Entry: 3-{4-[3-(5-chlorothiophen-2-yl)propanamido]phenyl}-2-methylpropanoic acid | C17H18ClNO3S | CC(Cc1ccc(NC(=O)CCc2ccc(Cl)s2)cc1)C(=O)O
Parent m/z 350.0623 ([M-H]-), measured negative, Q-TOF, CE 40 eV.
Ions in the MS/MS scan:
strong (>30%): 109.0120 [C6H5S-]
medium (5-30%): 134.0975 [C9H12N-] 134.9909 [C7H3OS-] 178.0878 [C10H12NO2-]
weak (<5%): 199.0582 227.0897 228.0844 [C14H14NS-]
